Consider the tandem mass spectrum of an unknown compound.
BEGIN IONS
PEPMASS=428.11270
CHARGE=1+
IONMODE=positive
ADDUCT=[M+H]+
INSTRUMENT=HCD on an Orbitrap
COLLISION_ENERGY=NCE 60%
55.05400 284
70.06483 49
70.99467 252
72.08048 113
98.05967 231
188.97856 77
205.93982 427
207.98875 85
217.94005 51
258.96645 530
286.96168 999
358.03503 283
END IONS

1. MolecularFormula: C18H25N3O3S3
2. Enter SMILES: C1CCCN1C(=O)c1sc(-c2csc(S(=O)(=O)NC(C)(C)CC)c2)nc1C
3. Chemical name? 4-[4-METHYL-5-(PYRROLIDINE-1-CARBONYL)-1,3-THIAZOL-2-YL]-N-(2-METHYLBUTAN-2-YL)THIOPHENE-2-SULFONAMIDE
